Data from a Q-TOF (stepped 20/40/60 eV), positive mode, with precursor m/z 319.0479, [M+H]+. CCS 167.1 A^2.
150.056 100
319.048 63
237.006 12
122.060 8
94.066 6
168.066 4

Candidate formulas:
C11H9F3N4O2S (+2.5 ppm), C10H14ClF3N2O2S (-3.3 ppm), C12H18Cl2F2OS (-5.4 ppm), C14H16Cl2O4 (-6.1 ppm); 83 CHNOPSFCl formulas within 10 ppm
Which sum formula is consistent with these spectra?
C11H9F3N4O2S
Top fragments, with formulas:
237.006 C6H4F3N4OS+; 150.056 C8H8NO2+; 122.060 C7H8NO+
Loss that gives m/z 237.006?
C5H6O
Moieties:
amide; trifluoromethyl
Deduced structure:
O=C(Nc1nnc(C(F)(F)F)s1)c1coc(CC2CC2)n1
